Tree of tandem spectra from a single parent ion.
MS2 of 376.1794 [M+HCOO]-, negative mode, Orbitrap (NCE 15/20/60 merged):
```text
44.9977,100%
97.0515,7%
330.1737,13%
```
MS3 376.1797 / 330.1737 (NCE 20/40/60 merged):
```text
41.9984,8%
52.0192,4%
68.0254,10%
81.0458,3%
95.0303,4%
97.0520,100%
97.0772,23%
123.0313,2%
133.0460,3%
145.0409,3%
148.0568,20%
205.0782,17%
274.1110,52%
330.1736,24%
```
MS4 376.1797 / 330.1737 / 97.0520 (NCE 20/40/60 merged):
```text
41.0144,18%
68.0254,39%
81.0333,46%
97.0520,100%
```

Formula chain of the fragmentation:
C18H23FN5O3-, minus CH2O2 gives C17H21FN5O-, minus C14H16FNO gives C3H5N4-
Based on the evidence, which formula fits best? C17H22FN5O
SMILES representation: CC(C)(C)n1ncnc1CNC(=O)NC1CCc2cc(F)ccc21
